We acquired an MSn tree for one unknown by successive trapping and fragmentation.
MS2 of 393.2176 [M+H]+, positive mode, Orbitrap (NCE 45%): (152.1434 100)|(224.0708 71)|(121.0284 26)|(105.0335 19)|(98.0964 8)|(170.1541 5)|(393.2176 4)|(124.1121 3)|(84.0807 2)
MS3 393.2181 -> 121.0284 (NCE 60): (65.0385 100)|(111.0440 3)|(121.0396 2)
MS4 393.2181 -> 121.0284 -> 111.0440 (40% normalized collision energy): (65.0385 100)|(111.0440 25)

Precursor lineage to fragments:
C24H29N2O3+ -(C17H24N2O)-> C7H5O2+
Q: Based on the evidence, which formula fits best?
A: C24H28N2O3
Q: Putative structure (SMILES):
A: O=C(Nc1ccc(C(=O)OCC2CCCN3CCCCC23)cc1)c1ccccc1
